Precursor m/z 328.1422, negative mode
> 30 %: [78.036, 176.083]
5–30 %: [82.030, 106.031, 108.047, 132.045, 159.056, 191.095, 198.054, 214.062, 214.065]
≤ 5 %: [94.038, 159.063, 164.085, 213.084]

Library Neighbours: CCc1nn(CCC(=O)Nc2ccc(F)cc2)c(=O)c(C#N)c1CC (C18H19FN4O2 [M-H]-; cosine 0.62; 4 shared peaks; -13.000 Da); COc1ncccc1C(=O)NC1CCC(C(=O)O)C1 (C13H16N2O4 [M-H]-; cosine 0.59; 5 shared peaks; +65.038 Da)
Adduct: [M-H]-
Formula: C16H19N5O3
Precursor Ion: C16H18N5O3-
Smiles: n1ccc(C2NC(=O)CCC2NC(=O)c2cccnc2OC)n1C
Instrument: Bruker timsTOF Pro 2
Collision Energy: 40 eV
Ccs: 179.0
